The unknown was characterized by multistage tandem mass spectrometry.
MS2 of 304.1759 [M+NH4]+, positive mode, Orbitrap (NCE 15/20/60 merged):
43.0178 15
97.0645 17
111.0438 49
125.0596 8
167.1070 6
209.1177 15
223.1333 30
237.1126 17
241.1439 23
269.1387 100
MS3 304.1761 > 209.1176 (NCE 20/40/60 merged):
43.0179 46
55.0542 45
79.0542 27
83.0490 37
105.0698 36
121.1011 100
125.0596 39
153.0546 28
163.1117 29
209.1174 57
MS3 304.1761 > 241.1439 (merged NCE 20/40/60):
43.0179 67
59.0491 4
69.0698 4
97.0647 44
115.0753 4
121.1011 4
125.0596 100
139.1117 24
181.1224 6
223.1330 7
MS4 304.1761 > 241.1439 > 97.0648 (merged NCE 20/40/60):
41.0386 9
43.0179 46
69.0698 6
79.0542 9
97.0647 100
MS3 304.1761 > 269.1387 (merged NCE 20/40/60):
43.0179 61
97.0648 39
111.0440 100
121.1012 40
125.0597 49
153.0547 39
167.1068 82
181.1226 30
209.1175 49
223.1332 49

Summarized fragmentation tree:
C14H26NO6+ -(C2H9NO3)-> C12H17O3+
C14H26NO6+ -(CH5NO2)-> C13H21O4+ -(C7H12O3)-> C6H9O+
C14H26NO6+ -(H5NO)-> C14H21O5+
1. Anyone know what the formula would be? C14H22O6
2. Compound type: Fatty alcohols
3. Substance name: methyl 2-ethyl-4-[(3R,4R,5S)-5-hydroxy-4,5-dimethyl-2-oxooxolan-3-yl]-2-methyl-3-oxobutanoate
4. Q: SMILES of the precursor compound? CCC(C)(C(=O)CC1C(=O)OC(C)(O)C1C)C(=O)OC
5. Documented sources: Curvularia spicifera
